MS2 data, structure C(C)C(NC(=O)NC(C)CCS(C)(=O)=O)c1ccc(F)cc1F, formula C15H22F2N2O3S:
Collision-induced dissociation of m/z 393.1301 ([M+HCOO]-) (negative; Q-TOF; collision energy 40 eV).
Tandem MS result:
m/z (Th);I;Ion
78.9858;100;CH3O2S-
175.0520;18;
78.9904;14;
63.9618;8;O2S-
193.0751;6;
175.0580;5;
194.0805;4;
151.0556;3;
